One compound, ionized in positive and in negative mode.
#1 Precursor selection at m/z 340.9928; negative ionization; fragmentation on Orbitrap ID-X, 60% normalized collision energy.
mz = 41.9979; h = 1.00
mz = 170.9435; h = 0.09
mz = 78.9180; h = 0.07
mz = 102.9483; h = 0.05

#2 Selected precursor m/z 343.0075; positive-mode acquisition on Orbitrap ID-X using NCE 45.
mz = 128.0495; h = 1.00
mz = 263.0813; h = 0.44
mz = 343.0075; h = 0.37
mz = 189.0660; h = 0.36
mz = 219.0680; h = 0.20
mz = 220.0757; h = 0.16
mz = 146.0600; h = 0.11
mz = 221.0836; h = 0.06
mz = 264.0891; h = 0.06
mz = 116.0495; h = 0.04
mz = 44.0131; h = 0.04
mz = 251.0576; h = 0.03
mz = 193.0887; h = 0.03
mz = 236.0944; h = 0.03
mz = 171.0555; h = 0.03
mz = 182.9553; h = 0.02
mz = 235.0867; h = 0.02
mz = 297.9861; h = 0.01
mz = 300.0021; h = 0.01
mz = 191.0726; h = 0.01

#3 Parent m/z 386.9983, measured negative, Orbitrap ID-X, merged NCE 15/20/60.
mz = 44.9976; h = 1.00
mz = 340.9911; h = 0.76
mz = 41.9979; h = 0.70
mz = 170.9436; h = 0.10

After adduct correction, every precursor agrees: 342.0001 from 340.9928 as [M-H]-; 342.0002 from 343.0075 as [M+H]+; 342.0001 from 386.9983 as [M+HCOO]-.
Q: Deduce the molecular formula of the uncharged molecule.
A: C16H11BrN2O2
Q: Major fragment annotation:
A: from the [M-H]- precursor, 41.9979 CNO-
Q: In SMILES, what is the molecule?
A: NC(=O)c1cc(Oc2ccc(Br)cc2)nc2ccccc12
